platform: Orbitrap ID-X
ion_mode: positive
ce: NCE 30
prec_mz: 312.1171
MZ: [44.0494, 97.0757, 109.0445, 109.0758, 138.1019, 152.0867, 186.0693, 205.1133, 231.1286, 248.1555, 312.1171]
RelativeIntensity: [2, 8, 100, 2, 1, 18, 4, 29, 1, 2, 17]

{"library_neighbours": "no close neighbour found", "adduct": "[M+H]+", "formula": "C14H18FN3O2S", "fragments": "186.0693 C7H12N3OS+, 109.0445 C7H6F+, 97.0757 C5H9N2+", "diagnostic_ions": "109.0445 = fluorobenzyl", "rdbe": "7", "smiles": "Cc1cc(C)n(CCNS(=O)(=O)Cc2cccc(F)c2)n1"}
